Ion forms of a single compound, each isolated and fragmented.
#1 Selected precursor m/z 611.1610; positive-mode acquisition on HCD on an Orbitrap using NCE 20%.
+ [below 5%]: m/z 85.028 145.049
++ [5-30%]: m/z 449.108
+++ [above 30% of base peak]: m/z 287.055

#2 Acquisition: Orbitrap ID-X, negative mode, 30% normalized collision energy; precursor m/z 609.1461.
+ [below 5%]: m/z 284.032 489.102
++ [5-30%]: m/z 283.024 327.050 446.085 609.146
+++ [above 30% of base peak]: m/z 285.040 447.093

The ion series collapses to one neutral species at 610.1537 from 611.1610 as [M+H]+; 610.1534 from 609.1461 as [M-H]-.
{"formula": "C27H30O16", "fragments": "from the [M-H]- precursor, 447.093 C21H19O11-; 446.085 C21H18O11-; 327.050 C17H11O7-; 285.040 C15H9O6-; 283.024 C15H7O6-", "smiles": "O=c1c(OC2OC(CO)C(O)C(O)C2O)c(-c2ccc(O)cc2)oc2cc(OC3OC(CO)C(O)C(O)C3O)cc(O)c12", "reported_from": "Vicia faba, Trigonella foenum-graecum, Wisteria floribunda, Vicia sepium and 10 more"}
